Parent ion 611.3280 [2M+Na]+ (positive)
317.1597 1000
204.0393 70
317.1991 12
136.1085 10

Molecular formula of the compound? C14H22N4O3. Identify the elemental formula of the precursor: C28H44N8NaO6+. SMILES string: C(=O)(Nc1cc(C(=O)OC)n(C)n1)N1CCCCCCC1. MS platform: Bruker timsTOF Pro 2. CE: 60 eV. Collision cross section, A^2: 255.4.
